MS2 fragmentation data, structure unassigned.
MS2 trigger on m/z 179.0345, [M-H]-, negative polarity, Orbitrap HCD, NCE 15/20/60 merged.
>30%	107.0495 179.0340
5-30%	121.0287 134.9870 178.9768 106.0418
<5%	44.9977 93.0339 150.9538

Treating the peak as [M-H]- leaves a neutral of 179.0345 + 1.0073 = 180.0418 Da.
At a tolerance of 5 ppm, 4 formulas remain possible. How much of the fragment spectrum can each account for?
C7H10F2OS -1.5 ppm, 80%
C4H9ClN4O2 +2.1 ppm, 3%
C9H8O4 -2.7 ppm, 92%
C10H9FS +4.9 ppm, 0%
Result: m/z 44.9977 explained (CHO2-, C9H8O4); not explained (C7H10F2OS).
In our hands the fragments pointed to C9H8O4: -2.7 ppm, RDBE 6.
Breaking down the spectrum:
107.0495 C7H7O-, loss of C2O3
106.0418 C7H6O-, loss of C2HO3
93.0339 C6H5O-, loss of C3H2O3
44.9977 CHO2-, loss of C8H6O2
Q: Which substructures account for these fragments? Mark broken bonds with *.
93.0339 *c1ccc(O)cc1
Answer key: 2-Hydroxy-3-(4-hydroxy-phenyl)-propenoic acid (C9H8O4); SMILES O=C(O)C(O)=Cc1ccc(O)cc1
To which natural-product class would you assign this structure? Shikimates and Phenylpropanoids > Phenylpropanoids (C6-C3) > Cinnamic acids and derivatives
